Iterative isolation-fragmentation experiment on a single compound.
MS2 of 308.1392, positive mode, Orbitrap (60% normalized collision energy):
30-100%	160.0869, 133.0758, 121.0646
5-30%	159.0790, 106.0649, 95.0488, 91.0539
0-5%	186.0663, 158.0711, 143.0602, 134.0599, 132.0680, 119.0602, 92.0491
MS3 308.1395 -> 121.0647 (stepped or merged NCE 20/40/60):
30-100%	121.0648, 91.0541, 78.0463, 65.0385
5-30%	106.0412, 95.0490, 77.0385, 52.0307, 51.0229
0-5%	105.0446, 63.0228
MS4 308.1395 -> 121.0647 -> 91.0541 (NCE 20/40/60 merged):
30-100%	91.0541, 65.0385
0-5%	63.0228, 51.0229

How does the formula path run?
C18H18N3O2+ -(C10H9N3O)-> C8H9O+ -(CH2O)-> C7H7+
Adduct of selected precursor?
[M+H]+
Provide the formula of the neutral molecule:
C18H17N3O2
Which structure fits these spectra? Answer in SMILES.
COc1cccc(CC(=O)Nc2ccc(-c3ccn[nH]3)cc2)c1
